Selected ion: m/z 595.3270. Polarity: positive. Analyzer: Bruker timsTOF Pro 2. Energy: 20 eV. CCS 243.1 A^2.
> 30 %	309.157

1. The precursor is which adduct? [2M+Na]+
2. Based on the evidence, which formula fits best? C17H22N2O2
3. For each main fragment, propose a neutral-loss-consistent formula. 309.157 C17H22N2NaO2+
